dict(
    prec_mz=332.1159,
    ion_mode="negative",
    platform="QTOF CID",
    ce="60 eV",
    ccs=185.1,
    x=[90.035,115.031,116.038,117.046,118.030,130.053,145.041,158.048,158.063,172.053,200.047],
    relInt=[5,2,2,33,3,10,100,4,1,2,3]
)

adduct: [M-H]-
formula: C18H15N5O2
groups: amide; benzene ring; pyrazole
smiles: O=C(NCCc1ccc2[nH]ncc2c1)c1n[nH]c2ccccc2c1=O
